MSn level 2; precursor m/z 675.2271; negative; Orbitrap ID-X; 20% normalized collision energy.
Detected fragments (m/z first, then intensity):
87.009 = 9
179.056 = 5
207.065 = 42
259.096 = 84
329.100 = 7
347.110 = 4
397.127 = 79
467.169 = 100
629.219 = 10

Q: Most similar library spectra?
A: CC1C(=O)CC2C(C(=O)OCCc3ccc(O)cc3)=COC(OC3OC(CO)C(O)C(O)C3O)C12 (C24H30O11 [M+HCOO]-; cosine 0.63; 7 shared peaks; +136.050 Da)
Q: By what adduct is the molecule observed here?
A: [M+HCOO]-
Q: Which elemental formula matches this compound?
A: C32H38O13
Q: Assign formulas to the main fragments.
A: 629.219 C32H37O13-, 467.169 C26H27O8-, 397.127 C22H21O7-, 259.096 C15H15O4-, 207.065 C11H11O4-, 179.056 C6H11O6-, 87.009 C3H3O3-
Q: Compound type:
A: Prenol lipids / Terpene glycosides
Q: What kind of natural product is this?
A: Terpenoids / Monoterpenoids
Q: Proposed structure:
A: CC=C1C(OC2OC(CO)C(O)C(O)C2O)OC=C(C(=O)OCCc2ccc(O)cc2)C1CC(=O)OCCc1ccc(O)cc1
Q: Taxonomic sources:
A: Fraxinus ornus, Fraxinus griffithii, Fraxinus formosana
